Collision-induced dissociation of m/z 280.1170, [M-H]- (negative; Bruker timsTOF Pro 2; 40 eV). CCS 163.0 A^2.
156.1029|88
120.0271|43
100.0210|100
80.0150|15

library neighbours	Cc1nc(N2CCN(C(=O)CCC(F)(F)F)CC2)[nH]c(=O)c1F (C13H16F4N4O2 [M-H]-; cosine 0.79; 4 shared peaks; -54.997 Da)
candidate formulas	C12H18F3NO3 (+1.4 ppm), C18H19NS (+1.6 ppm), C10H23N3O2S2 (+3.9 ppm), C18H16FNO (+9.5 ppm); 16 CHNOPSFCl formulas within 10 ppm
formula	C12H18F3NO3
rdbe	3
smiles	OC(=O)CC1(NC(=O)CCC(F)(F)F)CCCCC1
